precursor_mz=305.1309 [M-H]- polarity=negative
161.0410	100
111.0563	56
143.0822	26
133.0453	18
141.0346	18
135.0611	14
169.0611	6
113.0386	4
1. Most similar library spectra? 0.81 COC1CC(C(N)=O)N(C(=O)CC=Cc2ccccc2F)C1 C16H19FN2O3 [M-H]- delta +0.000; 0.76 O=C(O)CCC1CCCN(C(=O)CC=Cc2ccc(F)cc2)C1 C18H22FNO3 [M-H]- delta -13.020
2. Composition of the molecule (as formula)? C16H19FN2O3
3. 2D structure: Fc1ccc(C=CCC(=O)N2CC(OC)CC2C(N)=O)cc1
4. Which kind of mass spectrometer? Bruker timsTOF Pro 2
5. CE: 40 eV
6. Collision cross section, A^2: 178.2
